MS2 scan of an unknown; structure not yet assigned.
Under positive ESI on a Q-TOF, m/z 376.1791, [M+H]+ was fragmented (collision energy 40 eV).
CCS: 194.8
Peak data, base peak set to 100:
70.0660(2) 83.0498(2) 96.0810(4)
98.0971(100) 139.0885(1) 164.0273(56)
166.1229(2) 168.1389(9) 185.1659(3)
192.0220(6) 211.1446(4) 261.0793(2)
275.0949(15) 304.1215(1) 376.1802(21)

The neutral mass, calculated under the [M+H]+ assumption, is 376.1791 - 1.0073 = 375.1718 Da.
Within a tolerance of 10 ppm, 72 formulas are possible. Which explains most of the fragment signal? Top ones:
C20H26ClN3O2 +1.2 ppm, 99%
C19H26N3O3P +1.7 ppm, 100%
C18H22FN5O3 +3.1 ppm, 100%
C13H23ClFN9O +5.4 ppm, 97%
C12H23FN9O2P +5.8 ppm, 99%
Candidates C20H26ClN3O2 and C19H26N3O3P explain the spectrum equally; C20H26ClN3O2 is correct (+1.2 ppm, RDBE 9).
Interpreting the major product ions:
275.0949 C15H16ClN2O+, loss of C5H11NO
211.1446 C11H19N2O2+, loss of C9H8ClN
192.0220 C10H7ClNO+, loss of C10H20N2O
168.1389 C10H18NO+, loss of C10H9ClN2O
164.0273 C9H7ClN+, loss of C11H20N2O2
98.0971 C6H12N+, loss of C14H15ClN2O2
96.0810 C6H10N+, loss of C14H17ClN2O2
Substructure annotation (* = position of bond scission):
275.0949 *CCC(CC*)NC(=O)Cc1c[nH]c2cc(Cl)ccc12
211.1446 *C(=O)NC1CCN(CC2CCOC2)CC1
192.0220 *C(=O)Cc1c[nH]c2cc(Cl)ccc12
168.1389 *C1CCN(CC2CCOC2)CC1
Confirmed: O=C(Cc1c[nH]c2cc(Cl)ccc12)NC1CCN(CC2CCOC2)CC1 (C20H26ClN3O2).
